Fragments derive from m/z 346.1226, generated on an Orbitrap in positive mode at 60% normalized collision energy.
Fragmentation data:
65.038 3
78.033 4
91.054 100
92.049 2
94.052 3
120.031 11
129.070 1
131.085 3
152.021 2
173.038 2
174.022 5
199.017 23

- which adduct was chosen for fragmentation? [M+H]+
- Candidate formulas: C25H15NO (-0.1 ppm), C12H22F2NO6P (+0.1 ppm), C15H13F2N7O (+1.0 ppm), C17H19N3O3S (+1.8 ppm), C18H12FN7 (+4.4 ppm); 36 CHNOPSFCl formulas within 5 ppm
- What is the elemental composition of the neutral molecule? C17H19N3O3S
- Annotated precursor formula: C17H20N3O3S+
- Determine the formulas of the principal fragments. 199.017 C7H7N2O3S+, 120.031 C6H4N2O+, 91.054 C7H7+
- What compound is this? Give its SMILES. CC1(c2ccccc2)CN(C(=O)Nc2ccc(S(C)(=O)=O)cn2)C1
